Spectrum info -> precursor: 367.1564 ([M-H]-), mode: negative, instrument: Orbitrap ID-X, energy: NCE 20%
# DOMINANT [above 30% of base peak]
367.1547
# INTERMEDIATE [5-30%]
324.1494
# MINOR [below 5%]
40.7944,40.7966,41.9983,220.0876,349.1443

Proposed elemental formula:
C23H20N4O
Major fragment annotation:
324.1494 C22H18N3-
So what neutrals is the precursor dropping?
CHNO (isocyanic acid) to 324.1494
Determine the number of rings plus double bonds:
16
Likely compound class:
Quinolines and derivatives / Quinoline carboxamides
Identify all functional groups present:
amide, aniline nitrogen, benzene ring, pyridine
SMILES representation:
Cc1ccc(Nc2c(C(N)=O)cnc3cc(-c4ccncc4)ccc23)cc1C
What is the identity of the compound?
cFMS Receptor Inhibitor II
